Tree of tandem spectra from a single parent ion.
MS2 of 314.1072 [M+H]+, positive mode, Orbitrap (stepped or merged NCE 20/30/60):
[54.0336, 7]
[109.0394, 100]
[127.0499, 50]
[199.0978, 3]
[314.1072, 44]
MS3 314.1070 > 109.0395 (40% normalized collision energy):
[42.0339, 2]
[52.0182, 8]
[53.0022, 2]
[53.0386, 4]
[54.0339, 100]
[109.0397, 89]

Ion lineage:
C15H16N5OS+ -(C10H11N3S)-> C5H5N2O+
Best-fit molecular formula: C15H15N5OS. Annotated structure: c1(NC(=O)c2ccn(C)n2)ccc(Nc2nc(C)cs2)cc1.
